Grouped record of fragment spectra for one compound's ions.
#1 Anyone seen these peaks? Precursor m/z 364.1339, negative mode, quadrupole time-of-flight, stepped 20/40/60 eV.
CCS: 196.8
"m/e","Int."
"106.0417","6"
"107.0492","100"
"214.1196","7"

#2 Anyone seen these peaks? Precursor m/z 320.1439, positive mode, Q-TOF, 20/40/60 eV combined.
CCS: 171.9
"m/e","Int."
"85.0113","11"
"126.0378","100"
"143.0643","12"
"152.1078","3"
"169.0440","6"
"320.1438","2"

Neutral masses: 319.1357 from 364.1339 as [M+HCOO]-; 319.1366 from 320.1439 as [M+H]+.
Elemental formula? C16H21N3O2S. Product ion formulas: from the [M+HCOO]- precursor, 107.0492 C7H7O-. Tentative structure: Cc1nc(C(C)NC(=O)NCCOc2ccccc2C)cs1.
